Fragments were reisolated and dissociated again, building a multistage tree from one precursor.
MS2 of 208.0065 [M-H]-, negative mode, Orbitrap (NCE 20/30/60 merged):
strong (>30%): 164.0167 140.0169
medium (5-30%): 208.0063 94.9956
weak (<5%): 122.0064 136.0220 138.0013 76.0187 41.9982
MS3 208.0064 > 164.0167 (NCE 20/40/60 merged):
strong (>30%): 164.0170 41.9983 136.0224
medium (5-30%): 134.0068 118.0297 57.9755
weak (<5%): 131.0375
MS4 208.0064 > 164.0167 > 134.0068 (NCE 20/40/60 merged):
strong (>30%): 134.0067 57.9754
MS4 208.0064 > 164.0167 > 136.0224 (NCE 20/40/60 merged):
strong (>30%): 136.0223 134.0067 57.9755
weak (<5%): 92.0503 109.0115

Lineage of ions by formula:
C9H6NO3S- -(CO2)-> C8H6NOS- -(CH2O)-> C7H4NS-
C9H6NO3S- -(CO2)-> C8H6NOS- -(CO)-> C7H6NS-
Formula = C9H7NO3S
Smiles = O=C1CSc2cc(C(=O)O)ccc2N1
Name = 3-oxo-3,4-dihydro-2H-1,4-benzothiazine-7-carboxylic acid
